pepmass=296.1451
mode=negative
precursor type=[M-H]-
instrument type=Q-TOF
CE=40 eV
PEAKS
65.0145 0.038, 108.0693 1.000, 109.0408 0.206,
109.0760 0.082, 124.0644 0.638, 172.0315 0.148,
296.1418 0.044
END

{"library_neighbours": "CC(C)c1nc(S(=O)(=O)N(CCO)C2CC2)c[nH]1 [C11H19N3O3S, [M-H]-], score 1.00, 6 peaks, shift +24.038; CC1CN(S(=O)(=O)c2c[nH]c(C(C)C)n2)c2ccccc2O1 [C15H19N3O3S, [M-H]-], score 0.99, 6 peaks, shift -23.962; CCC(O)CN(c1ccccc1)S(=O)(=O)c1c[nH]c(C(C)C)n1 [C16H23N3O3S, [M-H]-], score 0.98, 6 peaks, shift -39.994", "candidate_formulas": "C11H22ClF2N5 (-2.7 ppm), C12H17F2N7 (+3.5 ppm), C14H23N3O2S (+4.3 ppm), C12H25FNO4P (+6.2 ppm), C13H22F3NO3 (-9.4 ppm); 22 CHNOPSFCl formulas within 10 ppm", "formula": "C14H23N3O2S", "smiles": "CC(C)c1nc(S(=O)(=O)N(CC2CC2)CC2CC2)c[nH]1"}
